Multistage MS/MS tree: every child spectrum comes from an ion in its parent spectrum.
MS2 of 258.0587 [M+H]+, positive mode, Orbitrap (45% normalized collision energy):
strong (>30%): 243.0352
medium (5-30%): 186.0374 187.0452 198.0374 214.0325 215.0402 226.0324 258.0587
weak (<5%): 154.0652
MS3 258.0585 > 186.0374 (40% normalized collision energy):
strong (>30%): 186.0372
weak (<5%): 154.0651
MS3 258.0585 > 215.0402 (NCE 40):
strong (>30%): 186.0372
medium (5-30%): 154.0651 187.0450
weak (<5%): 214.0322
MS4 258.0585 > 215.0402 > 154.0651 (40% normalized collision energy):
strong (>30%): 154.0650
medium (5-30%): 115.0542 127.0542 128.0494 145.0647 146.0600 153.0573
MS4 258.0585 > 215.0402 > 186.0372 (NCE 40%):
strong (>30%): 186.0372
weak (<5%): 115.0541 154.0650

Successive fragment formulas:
C14H12NO2S+ -(C2H3O)-> C12H9NOS+ -(CHO)-> C11H8NS+
FORMULA	C14H11NO2S
CLASS	Phenols / Methoxyphenols
SMILES	COc1cc(-c2nc3ccccc3s2)ccc1O
